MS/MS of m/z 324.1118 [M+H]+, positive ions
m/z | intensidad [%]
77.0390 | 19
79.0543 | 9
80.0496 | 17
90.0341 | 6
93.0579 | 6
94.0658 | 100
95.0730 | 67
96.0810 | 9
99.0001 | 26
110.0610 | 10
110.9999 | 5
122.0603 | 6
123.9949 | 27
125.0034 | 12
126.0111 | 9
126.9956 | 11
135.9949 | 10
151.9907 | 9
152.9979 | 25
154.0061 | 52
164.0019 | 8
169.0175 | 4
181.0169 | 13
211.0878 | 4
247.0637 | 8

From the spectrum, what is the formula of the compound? C15H18ClN3O3
Ion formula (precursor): C15H19ClN3O3+
Which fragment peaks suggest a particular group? 77.0390 = phenyl
Which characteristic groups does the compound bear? amide, alcohol, benzene ring, piperidine, aryl chloride
Annotation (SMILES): Clc1ccc2onc(N3CCCC(O)(CC(=O)NC)C3)c2c1
Instrument: Bruker timsTOF Pro 2
Collision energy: 60 eV
Collision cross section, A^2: 170.6
